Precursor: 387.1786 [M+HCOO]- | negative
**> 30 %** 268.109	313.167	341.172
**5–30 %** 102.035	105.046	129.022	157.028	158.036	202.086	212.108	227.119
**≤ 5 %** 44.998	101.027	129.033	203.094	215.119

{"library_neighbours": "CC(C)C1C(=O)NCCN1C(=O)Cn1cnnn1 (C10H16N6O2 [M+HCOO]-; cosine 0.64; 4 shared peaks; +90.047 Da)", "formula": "C17H22N6O2", "fragments": "341.172 C17H21N6O2-, 158.036 C8H4N3O-, 157.028 C8H3N3O-", "neutral_losses": "CH2O2 (formic acid from the adduct) to 341.172", "groups": "amide, benzene ring", "smiles": "CN(C)C(=O)c1nnn(-c2ccc(NC(=O)CC3CCCC3)cc2)n1", "instrument": "Orbitrap ID-X, MSn scans merged into one pseudo-MS2", "collision_energy": "merged NCE 15/20/40/60"}
